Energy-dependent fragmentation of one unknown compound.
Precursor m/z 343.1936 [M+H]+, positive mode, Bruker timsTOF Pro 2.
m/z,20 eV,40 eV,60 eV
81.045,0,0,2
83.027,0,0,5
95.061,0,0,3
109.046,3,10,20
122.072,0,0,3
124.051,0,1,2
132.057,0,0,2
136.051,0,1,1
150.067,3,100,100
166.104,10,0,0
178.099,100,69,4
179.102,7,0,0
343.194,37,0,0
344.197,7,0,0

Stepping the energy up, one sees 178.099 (C9H12N3O+) lose its lead to 150.067 (C7H8N3O+).
1. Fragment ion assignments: 178.099 C9H12N3O+, 150.067 C7H8N3O+, 109.046 C7H6F+
2. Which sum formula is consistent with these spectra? C19H23FN4O
3. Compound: 3-(3-cyclobutyl-1-methyl-1H-pyrazol-5-yl)-1-cyclopropyl-1-[(4-fluorophenyl)methyl]urea
4. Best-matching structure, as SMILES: Cn1nc(C2CCC2)cc1NC(=O)N(Cc1ccc(F)cc1)C1CC1
